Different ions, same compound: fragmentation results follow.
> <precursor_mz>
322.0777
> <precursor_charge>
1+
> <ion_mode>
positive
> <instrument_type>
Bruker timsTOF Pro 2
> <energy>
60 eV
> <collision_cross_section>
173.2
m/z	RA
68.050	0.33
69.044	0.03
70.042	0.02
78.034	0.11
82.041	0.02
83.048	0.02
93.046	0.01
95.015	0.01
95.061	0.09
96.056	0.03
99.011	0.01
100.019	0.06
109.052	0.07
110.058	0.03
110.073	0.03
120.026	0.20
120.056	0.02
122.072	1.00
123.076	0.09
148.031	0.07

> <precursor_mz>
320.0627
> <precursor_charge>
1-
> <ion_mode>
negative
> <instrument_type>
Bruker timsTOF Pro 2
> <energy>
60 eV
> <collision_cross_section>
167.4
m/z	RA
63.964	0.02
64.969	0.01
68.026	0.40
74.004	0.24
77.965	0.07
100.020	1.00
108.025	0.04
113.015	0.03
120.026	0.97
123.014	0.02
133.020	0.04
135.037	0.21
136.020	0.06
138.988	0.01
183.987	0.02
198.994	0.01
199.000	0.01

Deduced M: 321.0704 from 322.0777 as [M+H]+; 321.0700 from 320.0627 as [M-H]-.
1. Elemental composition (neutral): C13H12FN5O2S
2. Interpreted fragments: from the [M+H]+ precursor, 120.026 C7H3FN+; 96.056 C4H6N3+; 68.050 C4H6N+
3. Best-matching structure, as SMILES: N#Cc1cc(F)ccc1S(=O)(=O)NC1CCCn2ncnc21
